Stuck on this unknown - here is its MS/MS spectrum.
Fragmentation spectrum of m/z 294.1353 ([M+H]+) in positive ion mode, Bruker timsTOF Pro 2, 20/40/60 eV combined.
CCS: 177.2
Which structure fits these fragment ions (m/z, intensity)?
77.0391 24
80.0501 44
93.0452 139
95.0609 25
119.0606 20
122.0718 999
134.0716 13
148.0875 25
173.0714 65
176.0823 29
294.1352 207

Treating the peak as [M+H]+ leaves a neutral of 294.1353 - 1.0073 = 293.1280 Da.
21 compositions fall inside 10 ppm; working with C16H15N5O (+1.2 ppm; RDBE 12).
Fragment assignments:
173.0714 C10H9N2O+, loss of C6H7N3
122.0718 C6H8N3+, loss of C10H8N2O
93.0452 C5H5N2+, loss of C11H11N3O
Structural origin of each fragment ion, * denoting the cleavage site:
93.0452 *c1nccc(C)n1
We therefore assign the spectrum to Cc1ccnc(N2CC(c3nc(-c4ccccc4)no3)C2)n1, a compound of formula C16H15N5O.
